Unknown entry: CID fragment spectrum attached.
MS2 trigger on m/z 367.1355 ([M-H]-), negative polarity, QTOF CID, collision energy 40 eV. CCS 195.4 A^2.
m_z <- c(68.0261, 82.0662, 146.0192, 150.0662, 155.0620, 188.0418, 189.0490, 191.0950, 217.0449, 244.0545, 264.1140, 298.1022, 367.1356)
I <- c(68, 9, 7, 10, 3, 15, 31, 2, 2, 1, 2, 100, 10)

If [M-H]- is correct, the neutral compound is 367.1355 + 1.0073 = 368.1428 Da.
Mass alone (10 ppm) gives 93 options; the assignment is C18H20N6OS, error +2.3 ppm, RDBE 12.
Given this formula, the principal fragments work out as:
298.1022 C16H16N3OS-, loss of C2H3N3
189.0490 C10H9N2S-, loss of C8H10N4O
188.0418 C10H8N2S-, loss of C8H11N4O
150.0662 C7H8N3O-, loss of C11H11N3S
82.0662 C5H8N-, loss of C13H11N5OS
68.0261 C2H2N3-, loss of C16H17N3OS
ID: c1ccc(-c2cnc(NC(=O)N3CCCC(n4ccnn4)C3)s2)c(C)c1  FORMULA: C18H20N6OS
